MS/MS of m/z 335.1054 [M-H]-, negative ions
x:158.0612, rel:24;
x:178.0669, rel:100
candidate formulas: C15H23F2O2PS (+0.7 ppm), C16H17FN2O5 (+1.6 ppm), C11H21ClN6O2S (-2.5 ppm), C11H23F2O7P (-6.8 ppm); 81 CHNOPSFCl formulas within 10 ppm
formula: C16H17FN2O5
fragments: 178.0669 C10H9FNO-; 158.0612 C10H8NO-
smiles: O=C(O)C1COCCN1C(=O)c1cc(N2CCCC2=O)ccc1F
instrument: Bruker timsTOF Pro 2
collision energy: 40 eV
ccs: 183.6
